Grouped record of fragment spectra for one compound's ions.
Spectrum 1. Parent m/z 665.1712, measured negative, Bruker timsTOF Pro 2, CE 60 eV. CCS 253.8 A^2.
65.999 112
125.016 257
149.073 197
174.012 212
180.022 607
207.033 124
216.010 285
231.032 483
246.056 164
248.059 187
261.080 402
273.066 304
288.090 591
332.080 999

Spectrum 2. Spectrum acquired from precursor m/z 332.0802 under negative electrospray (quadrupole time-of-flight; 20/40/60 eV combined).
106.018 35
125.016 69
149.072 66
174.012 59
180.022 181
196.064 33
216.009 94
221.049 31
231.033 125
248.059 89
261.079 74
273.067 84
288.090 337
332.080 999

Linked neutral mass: 333.0892 from 665.1712 as [2M-H]-, 333.0875 from 332.0802 as [M-H]-
Formula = C16H16ClN3O3
Fragments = from the [2M-H]- precursor, 332.080 C16H15ClN3O3-; 231.032 C12H8ClN2O-; 180.022 C9H7ClNO-; 174.012 C10H5ClN-; 125.016 C7H6Cl-
Smiles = O=C(O)CN(Cc1ccc(Cl)cc1)C(=O)c1cnn(C2CC2)c1
